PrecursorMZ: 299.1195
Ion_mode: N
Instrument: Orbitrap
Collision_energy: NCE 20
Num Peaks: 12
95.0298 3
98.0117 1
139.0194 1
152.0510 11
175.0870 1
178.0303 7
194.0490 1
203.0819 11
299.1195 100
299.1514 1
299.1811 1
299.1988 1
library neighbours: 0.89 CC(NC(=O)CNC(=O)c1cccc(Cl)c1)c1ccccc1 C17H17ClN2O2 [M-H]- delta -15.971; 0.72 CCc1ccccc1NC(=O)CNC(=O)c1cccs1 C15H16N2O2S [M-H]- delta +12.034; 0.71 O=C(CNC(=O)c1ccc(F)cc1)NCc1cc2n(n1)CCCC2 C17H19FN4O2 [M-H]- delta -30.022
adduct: [M-H]-
formula: C17H17FN2O2
fragments: 203.0819 C11H11N2O2-; 95.0298 C6H4F-
groups: amide, benzene ring, aryl fluoride
smiles: CC(NC(=O)CNC(=O)c1cccc(F)c1)c1ccccc1
